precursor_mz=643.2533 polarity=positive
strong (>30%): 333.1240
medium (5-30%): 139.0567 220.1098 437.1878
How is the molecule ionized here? [2M+Na]+
Neutral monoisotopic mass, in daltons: 310.1317
Best-fit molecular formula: C18H18N2O3
What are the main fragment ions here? 220.1098 C14H15NNa+
What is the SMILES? c1ccc(CC(=O)Nc2cccc3c2CCCC3)c([N+](=O)[O-])c1
Instrument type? Bruker timsTOF Pro 2
CE: 60 eV
CCS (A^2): 246.2
